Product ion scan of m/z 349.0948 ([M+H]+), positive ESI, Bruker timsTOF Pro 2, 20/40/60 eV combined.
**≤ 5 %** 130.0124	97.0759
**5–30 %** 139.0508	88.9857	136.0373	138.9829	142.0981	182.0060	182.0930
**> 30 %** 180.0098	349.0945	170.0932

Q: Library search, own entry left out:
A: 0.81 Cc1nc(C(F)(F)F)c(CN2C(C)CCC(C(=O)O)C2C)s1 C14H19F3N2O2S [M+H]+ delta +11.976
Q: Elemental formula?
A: C13H15F3N4O2S
Q: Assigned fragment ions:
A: 182.0930 C8H12N3O2+; 180.0098 C6H5F3NS+; 170.0932 C7H12N3O2+; 142.0981 C6H12N3O+; 139.0508 C6H7N2O2+; 130.0124 C5H5FNS+; 97.0759 C5H9N2+
Q: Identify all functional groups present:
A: lactam, tertiary amine, piperazine, thiazole, trifluoromethyl
Q: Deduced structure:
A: Cc1nc(C(F)(F)F)c(CN2CCN3C(=O)C(=O)NCC3C2)s1
